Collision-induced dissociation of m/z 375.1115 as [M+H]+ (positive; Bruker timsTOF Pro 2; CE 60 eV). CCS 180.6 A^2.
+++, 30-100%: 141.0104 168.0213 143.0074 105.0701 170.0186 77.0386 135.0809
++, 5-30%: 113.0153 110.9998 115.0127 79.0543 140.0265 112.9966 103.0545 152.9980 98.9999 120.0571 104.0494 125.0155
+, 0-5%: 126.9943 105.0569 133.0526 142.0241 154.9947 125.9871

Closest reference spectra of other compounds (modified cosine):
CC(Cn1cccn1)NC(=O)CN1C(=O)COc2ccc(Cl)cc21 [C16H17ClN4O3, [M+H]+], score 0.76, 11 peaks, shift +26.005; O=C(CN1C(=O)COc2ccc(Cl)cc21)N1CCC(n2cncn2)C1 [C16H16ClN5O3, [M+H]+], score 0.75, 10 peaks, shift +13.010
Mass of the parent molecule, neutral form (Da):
374.1033
So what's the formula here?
C19H19ClN2O4
Class-specific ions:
77.0386 = phenyl
Structure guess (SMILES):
c1(CCNC(=O)CN2C(=O)COc3ccc(Cl)cc32)ccccc1OC
